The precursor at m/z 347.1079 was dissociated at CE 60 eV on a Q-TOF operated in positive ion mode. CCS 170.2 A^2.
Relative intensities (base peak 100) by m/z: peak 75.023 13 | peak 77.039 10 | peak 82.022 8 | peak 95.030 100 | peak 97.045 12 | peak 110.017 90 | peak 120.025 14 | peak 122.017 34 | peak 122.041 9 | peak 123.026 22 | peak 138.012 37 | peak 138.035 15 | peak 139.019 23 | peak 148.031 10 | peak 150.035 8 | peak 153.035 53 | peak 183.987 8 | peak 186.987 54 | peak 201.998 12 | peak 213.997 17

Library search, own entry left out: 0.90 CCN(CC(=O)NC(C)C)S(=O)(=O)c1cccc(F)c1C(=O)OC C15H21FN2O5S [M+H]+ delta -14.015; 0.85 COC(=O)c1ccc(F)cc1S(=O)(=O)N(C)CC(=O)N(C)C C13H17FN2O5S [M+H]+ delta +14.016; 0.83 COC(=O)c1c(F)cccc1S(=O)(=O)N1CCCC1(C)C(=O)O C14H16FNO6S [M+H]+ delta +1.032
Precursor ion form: [M+H]+
Possible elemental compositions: C14H19FN2O5S (+2.2 ppm), C12H21F3N2O2S2 (+2.8 ppm), C12H18F4N2O3S (+9.2 ppm), C19H19ClO4 (+9.9 ppm); 95 CHNOPSFCl formulas within 10 ppm
Which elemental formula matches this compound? C14H19FN2O5S
Present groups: ester, amide, methoxy, sulfonamide, benzene ring, aryl fluoride
Assigned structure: CCNC(=O)CN(CC)S(=O)(=O)c1cc(F)ccc1C(=O)OC
What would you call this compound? methyl 2-{ethyl[(ethylcarbamoyl)methyl]sulfamoyl}-4-fluorobenzoate
